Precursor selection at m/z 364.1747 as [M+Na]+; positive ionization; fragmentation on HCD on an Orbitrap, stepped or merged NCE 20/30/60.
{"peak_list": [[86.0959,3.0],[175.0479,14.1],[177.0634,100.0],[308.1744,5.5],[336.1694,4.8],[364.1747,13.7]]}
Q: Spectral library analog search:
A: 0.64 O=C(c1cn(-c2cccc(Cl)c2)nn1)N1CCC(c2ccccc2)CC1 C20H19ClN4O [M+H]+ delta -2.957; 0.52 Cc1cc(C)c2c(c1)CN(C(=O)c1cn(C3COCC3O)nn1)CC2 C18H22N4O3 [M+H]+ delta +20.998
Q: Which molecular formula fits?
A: C18H23N5O2
Q: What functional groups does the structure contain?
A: amide, benzene ring, pyrrolidine
Q: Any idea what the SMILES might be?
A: Cc1ccccc1C1CCN(C(=O)c2cn(CC(=O)N(C)C)nn2)C1
